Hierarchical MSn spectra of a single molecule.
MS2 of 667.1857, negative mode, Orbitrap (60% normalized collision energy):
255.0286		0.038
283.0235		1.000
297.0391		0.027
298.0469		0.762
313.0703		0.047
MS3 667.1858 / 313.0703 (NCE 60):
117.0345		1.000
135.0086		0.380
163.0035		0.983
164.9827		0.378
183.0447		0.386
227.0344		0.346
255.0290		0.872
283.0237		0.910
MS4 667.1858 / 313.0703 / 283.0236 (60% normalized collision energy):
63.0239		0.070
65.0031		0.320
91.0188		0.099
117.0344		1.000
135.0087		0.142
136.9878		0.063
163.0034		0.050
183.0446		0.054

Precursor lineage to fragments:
C30H35O17-, minus C13H22O11 gives C17H13O6-, minus C2H6 gives C15H7O6-
1. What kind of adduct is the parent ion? [M+HCOO]-
2. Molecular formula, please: C29H34O15
3. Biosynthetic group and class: Shikimates and Phenylpropanoids > Flavonoids
4. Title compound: Pectolinarin
5. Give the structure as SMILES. Oc1c(OC)c(OC2OC(COC3OC(C)C(O)C(O)C3O)C(O)C(O)C2O)cc2oc(-c3ccc(OC)cc3)cc(=O)c12
